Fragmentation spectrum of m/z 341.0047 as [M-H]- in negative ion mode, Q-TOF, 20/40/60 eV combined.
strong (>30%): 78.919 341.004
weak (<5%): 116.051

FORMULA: C15H11BrN4O
FRAGMENTS: 78.919 Br-
SMILES: O=C(Nc1ccccc1Br)c1cccc(-n2ccnn2)c1
NAME: N-(2-bromophenyl)-3-(1H-1,2,3-triazol-1-yl)benzamide
